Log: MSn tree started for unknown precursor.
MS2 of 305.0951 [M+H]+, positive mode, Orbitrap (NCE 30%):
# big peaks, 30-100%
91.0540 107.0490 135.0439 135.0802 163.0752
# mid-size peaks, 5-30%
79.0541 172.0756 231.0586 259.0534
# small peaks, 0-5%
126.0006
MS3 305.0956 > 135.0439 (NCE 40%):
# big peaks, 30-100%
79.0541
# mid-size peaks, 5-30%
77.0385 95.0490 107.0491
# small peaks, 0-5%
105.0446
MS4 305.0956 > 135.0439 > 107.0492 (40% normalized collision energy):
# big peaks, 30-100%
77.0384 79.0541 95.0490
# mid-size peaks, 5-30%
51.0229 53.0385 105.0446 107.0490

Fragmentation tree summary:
C15H17N2O3S+ -(C7H10N2OS)-> C8H7O2+ -(CO)-> C7H7O+
1. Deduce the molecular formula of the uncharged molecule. C15H16N2O3S
2. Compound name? ETHYL 2-[(4-HYDROXY-6-METHYLPYRIMIDIN-2-YL)SULFANYL]-2-PHENYLACETATE
3. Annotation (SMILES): CCOC(=O)C(Sc1nc(=O)cc(C)[nH]1)c1ccccc1
